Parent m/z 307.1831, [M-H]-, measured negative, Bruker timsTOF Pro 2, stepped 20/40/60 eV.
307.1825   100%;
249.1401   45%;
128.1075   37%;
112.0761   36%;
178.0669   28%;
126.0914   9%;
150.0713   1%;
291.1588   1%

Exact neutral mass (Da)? 308.1900. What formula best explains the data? C17H25FN2O2. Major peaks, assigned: 178.0669 C10H9FNO-, 128.1075 C7H14NO-, 126.0914 C7H12NO-, 112.0761 C6H10NO-. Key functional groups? alcohol; urea; benzene ring; pyrrolidine; aryl fluoride. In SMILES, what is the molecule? CC(C)(O)C1CCCN1C(=O)NCCCc1cccc(F)c1. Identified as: N-[3-(3-fluorophenyl)propyl]-2-(2-hydroxypropan-2-yl)pyrrolidine-1-carboxamide.
